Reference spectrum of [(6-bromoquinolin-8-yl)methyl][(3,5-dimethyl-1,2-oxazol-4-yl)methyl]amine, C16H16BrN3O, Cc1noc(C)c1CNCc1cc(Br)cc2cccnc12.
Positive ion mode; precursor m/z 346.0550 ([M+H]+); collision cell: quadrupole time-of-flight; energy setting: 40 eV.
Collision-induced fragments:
STRONG [>30%] at m/z 110.0608 [C6H8NO+], 219.9760 [C10H7BrN+].
MEDIUM [5-30%] at m/z 68.0505 [C4H6N+], 141.0579 [C10H7N+], 234.9873 [C10H8BrN2+].
WEAK [<5%] at m/z 237.0020 [C10H10BrN2+].
Ion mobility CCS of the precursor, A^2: 169.9
